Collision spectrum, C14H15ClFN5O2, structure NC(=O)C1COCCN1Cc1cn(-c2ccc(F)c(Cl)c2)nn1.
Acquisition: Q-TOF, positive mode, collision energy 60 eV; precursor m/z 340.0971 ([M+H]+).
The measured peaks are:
- 75.0230	0.08 "C6H3+"
- 86.0603	0.44 "C4H8NO+"
- 94.0662	0.08
- 95.0293	0.09 "C6H4F+"
- 96.0380	0.07 "C6H5F+"
- 99.0235	0.30
- 100.0195	0.15
- 119.0302	0.27
- 120.0377	0.43
- 126.0347	0.92
- 128.9912	0.13 "C6H3ClF+"
- 135.0013	0.04
- 146.0410	0.68
- 147.0489	1.00
- 154.0410	0.23
- 182.0175	0.37
CCS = 176.8
